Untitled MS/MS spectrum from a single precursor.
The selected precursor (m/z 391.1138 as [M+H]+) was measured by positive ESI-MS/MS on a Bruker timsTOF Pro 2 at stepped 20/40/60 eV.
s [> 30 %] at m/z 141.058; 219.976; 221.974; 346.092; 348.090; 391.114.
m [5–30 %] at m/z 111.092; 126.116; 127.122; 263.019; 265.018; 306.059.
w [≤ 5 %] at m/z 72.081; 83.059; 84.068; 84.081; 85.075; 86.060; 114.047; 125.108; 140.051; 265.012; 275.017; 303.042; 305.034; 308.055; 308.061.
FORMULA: C18H23BrN4O
SMILES: CC(C)(C(N)=O)N1CCN(Cc2cc(Br)cc3cccnc23)CC1
NAME: 2-{4-[(6-bromoquinolin-8-yl)methyl]piperazin-1-yl}-2-methylpropanamide
